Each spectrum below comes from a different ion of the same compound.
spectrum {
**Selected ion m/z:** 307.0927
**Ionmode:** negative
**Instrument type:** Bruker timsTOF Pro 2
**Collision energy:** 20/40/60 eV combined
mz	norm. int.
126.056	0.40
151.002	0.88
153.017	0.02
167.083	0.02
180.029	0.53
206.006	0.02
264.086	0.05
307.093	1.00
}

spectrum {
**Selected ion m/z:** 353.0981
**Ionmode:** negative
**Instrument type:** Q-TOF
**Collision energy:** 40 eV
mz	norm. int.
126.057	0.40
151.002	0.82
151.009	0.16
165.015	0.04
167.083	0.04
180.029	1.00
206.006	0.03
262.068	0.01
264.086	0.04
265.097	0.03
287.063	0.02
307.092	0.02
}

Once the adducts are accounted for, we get 308.1000 from 307.0927 as [M-H]-, 308.0999 from 353.0981 as [M+HCOO]-.
formula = C15H17FN2O2S
fragments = from the [M+HCOO]- precursor, 180.029 C9H7FNS-, 151.002 C8H4FS-, 126.057 C6H8NO2-
smiles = O=C(NCc1cc2cc(F)ccc2s1)NCC1(CO)CC1
